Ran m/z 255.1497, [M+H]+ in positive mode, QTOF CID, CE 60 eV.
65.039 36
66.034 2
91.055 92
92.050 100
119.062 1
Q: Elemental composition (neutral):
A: C16H18N2O
Q: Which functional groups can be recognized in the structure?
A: amide; benzene ring; pyridine
Q: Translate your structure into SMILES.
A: Cc1cccc(C(=O)NCCCc2ccccc2)n1
